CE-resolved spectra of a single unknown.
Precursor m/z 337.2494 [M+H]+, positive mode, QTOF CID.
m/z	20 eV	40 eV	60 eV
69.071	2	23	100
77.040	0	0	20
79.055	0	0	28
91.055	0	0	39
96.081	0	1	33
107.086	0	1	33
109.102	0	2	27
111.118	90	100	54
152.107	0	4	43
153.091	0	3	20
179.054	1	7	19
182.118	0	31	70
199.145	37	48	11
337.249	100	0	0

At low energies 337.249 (C19H33N2O3+) dominates the spectrum; 69.071 (C5H9+) does so at high energies.
{"fragments": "199.145 C10H19N2O2+, 182.118 C10H16NO2+, 153.091 C9H13O2+, 152.107 C9H14NO+, 111.118 C8H15+, 109.102 C8H13+, 107.086 C8H11+, 96.081 C6H10N+", "formula": "C19H32N2O3", "name": "(2R,3S)-2-[1-(1-methylcycloheptanecarbonyl)piperidin-4-yl]oxolane-3-carboxamide", "smiles": "CC1(C(=O)N2CCC(C3OCCC3C(N)=O)CC2)CCCCCC1"}
